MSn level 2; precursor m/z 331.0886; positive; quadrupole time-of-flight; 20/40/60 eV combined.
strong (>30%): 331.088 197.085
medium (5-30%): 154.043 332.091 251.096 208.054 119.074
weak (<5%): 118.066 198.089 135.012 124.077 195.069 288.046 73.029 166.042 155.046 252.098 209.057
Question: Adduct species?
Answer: [M+H]+
Question: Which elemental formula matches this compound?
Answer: C14H19ClN2O3S
Question: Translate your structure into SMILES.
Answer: CS(=O)(=O)CCC(=O)N1CCN(c2cccc(Cl)c2)CC1
